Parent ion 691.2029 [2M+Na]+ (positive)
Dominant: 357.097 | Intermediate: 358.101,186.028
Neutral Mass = 334.1066
Formula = C18H14N4O3
Fragments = 186.028 C7H5N3NaO2+
Groups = benzene ring; pyridine
Name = 4-[(5-methyl-2-phenyl-1,3-oxazol-4-yl)methyl]-3-(pyridin-2-yl)-4,5-dihydro-1,2,4-oxadiazol-5-one
Smiles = Cc1oc(-c2ccccc2)nc1Cn1c(-c2ccccn2)noc1=O
Instrument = Bruker timsTOF Pro 2
Collision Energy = 40 eV
Ccs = 247.2
